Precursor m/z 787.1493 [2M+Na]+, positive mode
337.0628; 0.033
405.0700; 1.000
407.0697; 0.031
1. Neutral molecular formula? C17H16F2N2O4S
2. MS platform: Bruker timsTOF Pro 2
3. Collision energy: 40 eV
4. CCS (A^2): 260.9
